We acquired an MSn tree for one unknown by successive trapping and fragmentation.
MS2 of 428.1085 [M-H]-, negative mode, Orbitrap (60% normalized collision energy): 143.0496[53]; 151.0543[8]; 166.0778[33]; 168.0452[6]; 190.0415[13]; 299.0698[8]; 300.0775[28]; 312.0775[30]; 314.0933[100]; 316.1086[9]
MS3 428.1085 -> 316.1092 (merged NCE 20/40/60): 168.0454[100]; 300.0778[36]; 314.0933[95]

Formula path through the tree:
C21H19FN3O4S- -(C2H5FO2S)-> C19H14N3O2-
formula	C21H20FN3O4S
smiles	CCOc1ccc2ccccc2c1C(=O)Nc1cc2c(cc1F)N(C)S(=O)(=O)N2C
